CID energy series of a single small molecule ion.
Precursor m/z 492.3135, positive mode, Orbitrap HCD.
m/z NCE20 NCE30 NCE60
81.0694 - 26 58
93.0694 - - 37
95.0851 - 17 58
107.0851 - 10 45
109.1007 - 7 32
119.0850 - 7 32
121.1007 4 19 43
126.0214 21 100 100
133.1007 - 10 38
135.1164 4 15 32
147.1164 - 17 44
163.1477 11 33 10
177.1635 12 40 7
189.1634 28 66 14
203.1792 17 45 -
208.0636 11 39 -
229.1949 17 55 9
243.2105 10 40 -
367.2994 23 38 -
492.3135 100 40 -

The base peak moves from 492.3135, C28H46NO4S+, at the lowest energy to 126.0214, C2H8NO3S+, at the highest.
1. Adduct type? [M+H-2H2O]+
2. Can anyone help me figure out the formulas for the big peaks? 367.2994 C26H39O+, 243.2105 C18H27+, 229.1949 C17H25+, 208.0636 C7H14NO4S+, 203.1792 C15H23+, 189.1634 C14H21+, 177.1635 C13H21+, 163.1477 C12H19+
3. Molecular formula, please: C28H49NO6S
4. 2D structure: CCC1C(O)C2C3CCC(C(C)CCC(=O)NCCS(=O)(=O)O)C3(C)CCC2C2(C)CCC(O)CC12
5. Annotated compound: Tauro-Obeticholic acid
